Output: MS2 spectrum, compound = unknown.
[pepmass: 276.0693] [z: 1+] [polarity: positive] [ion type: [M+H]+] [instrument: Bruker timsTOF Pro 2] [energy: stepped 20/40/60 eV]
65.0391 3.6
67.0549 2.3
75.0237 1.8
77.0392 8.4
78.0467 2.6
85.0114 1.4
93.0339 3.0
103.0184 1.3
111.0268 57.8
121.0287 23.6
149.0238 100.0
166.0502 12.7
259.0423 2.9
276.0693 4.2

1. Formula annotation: C14H13NO3S
2. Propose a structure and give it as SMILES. O=C(O)c1cccc(C(=O)NCCc2ccsc2)c1
